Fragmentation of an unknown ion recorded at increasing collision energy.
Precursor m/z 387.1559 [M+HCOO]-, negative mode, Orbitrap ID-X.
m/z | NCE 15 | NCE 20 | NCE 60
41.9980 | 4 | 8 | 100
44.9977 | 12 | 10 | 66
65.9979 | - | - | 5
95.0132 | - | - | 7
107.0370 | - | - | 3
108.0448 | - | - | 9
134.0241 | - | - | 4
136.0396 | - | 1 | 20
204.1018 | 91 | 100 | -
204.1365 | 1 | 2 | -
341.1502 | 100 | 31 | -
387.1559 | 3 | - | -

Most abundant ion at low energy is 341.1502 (C19H21N2O4-); at high energy it is 41.9980 (CNO-).
Fragments	341.1502 C19H21N2O4-; 136.0396 C7H6NO2-; 44.9977 CHO2-; 41.9980 CNO-
Formula	C19H22N2O4
Smiles	CC(O)(CCc1ccccc1)CNC(=O)Nc1ccc2c(c1)OCO2
